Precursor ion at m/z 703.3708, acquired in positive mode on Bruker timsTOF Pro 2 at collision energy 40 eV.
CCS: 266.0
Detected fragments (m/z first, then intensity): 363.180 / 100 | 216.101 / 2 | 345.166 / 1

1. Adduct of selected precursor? [2M+Na]+
2. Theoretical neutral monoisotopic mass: 340.1899
3. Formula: C19H24N4O2
4. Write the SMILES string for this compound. CC(C)n1cc(NC(=O)C(c2ccccc2)N2CCCCC2=O)cn1
